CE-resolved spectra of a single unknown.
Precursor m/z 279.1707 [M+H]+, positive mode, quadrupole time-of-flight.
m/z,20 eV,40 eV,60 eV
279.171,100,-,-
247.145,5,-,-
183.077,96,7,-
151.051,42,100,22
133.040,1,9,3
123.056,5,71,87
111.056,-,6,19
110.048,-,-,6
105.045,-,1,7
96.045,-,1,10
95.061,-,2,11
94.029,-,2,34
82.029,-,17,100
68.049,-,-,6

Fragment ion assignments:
183.077 C8H11N2O3+; 151.051 C7H7N2O2+; 123.056 C6H7N2O+; 111.056 C5H7N2O+; 95.061 C5H7N2+; 94.029 C5H4NO+
Q: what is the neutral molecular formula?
C15H22N2O3
Give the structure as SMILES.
c1(OCC2CCCCC2)cccnc1NC(=O)COC
